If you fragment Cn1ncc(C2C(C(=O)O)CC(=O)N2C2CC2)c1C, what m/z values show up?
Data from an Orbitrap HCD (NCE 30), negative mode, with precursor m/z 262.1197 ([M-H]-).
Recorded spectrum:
99.008 : 49 "C4H3O3-"
135.092 : 540 "C8H11N2-"
138.055 : 248 "C7H8NO2-"
160.076 : 80
179.082 : 31 "C9H11N2O2-"
218.129 : 76 "C12H16N3O-"
262.119 : 999 "C13H16N3O3-"
